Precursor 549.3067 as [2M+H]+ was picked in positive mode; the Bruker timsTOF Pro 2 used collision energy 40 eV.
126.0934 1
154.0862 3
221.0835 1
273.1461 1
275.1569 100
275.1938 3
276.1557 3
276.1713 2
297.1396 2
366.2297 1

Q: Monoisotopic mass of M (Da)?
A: 274.1493
Q: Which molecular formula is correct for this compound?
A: C13H20F2N2O2
Q: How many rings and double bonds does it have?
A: 4
Q: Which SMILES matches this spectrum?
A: O=C(N1CCCC(F)(F)C1)C12CNCC1CCOC2
